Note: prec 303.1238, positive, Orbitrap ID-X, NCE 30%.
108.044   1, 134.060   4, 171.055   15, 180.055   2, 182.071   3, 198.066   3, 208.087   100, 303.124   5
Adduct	[M+H]+
Candidate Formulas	C18H14N4O (-0.8 ppm), C8H20FN4O5P (+3.3 ppm), C11H20F2O7 (-3.9 ppm); 23 CHNOPSFCl formulas within 5 ppm
Formula	C18H14N4O
Smiles	N#Cc1cc(N2CC(Oc3ccncc3)C2)nc2ccccc12
